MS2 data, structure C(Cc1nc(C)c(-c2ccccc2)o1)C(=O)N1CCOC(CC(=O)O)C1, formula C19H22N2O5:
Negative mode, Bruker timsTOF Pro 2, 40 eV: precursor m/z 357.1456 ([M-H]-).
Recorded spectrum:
Abundant (above 30% of base peak): 158.061, 230.082
Less abundant (5-30%): 102.034, 144.066, 186.092
Low abundance (below 5%): 168.083, 208.114
CCS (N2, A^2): 198.6
